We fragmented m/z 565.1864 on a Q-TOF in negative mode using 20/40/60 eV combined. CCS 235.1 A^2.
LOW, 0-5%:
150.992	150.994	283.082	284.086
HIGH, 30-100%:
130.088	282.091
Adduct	[2M-H]-
Formula	C14H18ClNO3
Fragments	282.091 C14H17ClNO3-; 130.088 C6H12NO2-
Smiles	CCC(C)(CC(=O)O)NC(=O)Cc1cccc(Cl)c1
